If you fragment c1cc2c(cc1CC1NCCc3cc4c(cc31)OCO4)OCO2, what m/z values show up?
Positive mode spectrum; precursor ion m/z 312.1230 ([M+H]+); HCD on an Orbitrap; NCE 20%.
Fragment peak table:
Big peaks (over 30%) | 176.0706	312.1231
Mid-size peaks (5 to 30%) | 295.0967	173.0598
Small peaks (up to 5%) | 135.0441
